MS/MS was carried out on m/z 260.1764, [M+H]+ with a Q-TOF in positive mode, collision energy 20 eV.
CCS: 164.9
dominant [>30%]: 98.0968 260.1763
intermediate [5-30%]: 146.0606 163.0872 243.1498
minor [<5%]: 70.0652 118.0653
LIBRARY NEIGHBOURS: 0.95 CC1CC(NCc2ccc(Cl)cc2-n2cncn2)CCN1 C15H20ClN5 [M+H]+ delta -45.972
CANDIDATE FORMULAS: C12H22FN3O2 (-1.9 ppm), C15H21N3O (+2.6 ppm), C8H18FN9 (+8.5 ppm); 6 CHNOPSFCl formulas within 10 ppm
FORMULA: C15H21N3O
FRAGMENTS: 243.1498 C15H19N2O+, 163.0872 C9H11N2O+, 146.0606 C9H8NO+, 98.0968 C6H12N+
RDBE: 7
GROUPS: amide, secondary amine, pyridine, piperidine
SMILES: CC1NCCCC1NC(=O)c1cccnc1C1CC1
